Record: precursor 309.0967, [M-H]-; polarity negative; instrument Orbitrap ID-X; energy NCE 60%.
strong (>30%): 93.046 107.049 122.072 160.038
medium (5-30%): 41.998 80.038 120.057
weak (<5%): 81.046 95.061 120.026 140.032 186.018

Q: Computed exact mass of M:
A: 310.1041
Q: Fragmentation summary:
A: 122.072 C6H8N3-; 107.049 C5H5N3-; 93.046 C5H5N2-
Q: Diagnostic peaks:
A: 41.998 = cyanate
Q: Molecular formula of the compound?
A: C14H13F3N4O
Q: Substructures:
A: urea, benzene ring, imidazole, trifluoromethyl
Q: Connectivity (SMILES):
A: O=C(Nc1ccccc1C(F)(F)F)N1CCc2nc[nH]c2C1
Q: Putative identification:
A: N-[2-(TRIFLUOROMETHYL)PHENYL]-1H,4H,5H,6H,7H-IMIDAZO[4,5-C]PYRIDINE-5-CARBOXAMIDE
